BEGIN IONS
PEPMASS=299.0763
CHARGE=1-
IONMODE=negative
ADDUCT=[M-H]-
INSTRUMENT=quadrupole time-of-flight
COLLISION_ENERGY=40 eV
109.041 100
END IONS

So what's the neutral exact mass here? 300.0834. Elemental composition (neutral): C12H11F3N4O2. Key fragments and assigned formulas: 109.041 C5H5N2O-. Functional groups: amide, pyridine, pyrazole, trifluoromethyl. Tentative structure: O=C(Cc1ccn(CC(F)(F)F)n1)Nc1ncccc1O.
